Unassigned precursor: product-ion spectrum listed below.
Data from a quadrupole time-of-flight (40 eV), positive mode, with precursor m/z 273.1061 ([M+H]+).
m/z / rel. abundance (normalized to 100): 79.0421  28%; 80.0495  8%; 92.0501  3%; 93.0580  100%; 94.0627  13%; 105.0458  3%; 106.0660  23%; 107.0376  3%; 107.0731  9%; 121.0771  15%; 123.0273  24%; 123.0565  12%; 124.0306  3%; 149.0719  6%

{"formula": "C15H16N2OS", "name": "N-{2-[(4-methylphenyl)sulfanyl]ethyl}pyridine-4-carboxamide", "smiles": "Cc1ccc(SCCNC(=O)c2ccncc2)cc1"}
